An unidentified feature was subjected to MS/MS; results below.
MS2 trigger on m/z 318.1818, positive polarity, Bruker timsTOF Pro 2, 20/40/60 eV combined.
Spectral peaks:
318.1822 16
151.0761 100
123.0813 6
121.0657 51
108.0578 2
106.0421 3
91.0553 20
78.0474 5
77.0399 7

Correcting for [M+H]+, the parent compound comes out at 318.1818 - 1.0073 = 317.1745 Da.
Neutral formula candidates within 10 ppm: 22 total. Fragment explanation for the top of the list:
C10H23N9OS -0.3 ppm, 100%
C14H24FN3O4 -1.8 ppm, 100%
C17H23N3O3 +1.8 ppm, 100%
Result: C17H23N3O3 (+1.8 ppm, RDBE 8). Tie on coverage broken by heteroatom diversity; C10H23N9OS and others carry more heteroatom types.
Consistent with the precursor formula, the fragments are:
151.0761 C9H11O2+, loss of C8H13N3O
123.0813 C8H11O+, loss of C9H13N3O2
121.0657 C8H9O+, loss of C9H15N3O2
91.0553 C7H7+, loss of C10H17N3O3; benzyl/tropylium
78.0474 C6H6+, loss of C11H18N3O3
77.0399 C6H5+, loss of C11H19N3O3; phenyl
Rough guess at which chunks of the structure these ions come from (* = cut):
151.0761 *Cc1cc(OC)ccc1OC
Structure: COc1ccc(OC)c(CNc2nnc(CC3CCCC3)o2)c1 (C17H23N3O3).
